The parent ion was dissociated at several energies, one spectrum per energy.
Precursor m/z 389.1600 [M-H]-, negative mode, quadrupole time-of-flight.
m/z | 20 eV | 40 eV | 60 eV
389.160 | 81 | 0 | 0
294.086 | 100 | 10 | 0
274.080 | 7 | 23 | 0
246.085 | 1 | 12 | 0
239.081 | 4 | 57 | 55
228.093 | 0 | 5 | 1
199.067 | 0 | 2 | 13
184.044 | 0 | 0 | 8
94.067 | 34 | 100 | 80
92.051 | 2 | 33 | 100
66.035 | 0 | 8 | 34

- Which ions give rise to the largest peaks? 294.086 C14H11F3N3O-; 274.080 C14H10F2N3O-; 246.085 C13H10F2N3-; 239.081 C12H10F3N2-; 199.067 C12H8FN2-; 94.067 C6H8N-; 66.035 C4H4N-
- State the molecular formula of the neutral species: C20H21F3N4O
- Report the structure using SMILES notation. Cc1cc(C)n(-c2ccc(CNC(=O)C3(C#N)CCCC3)c(C(F)(F)F)c2)n1
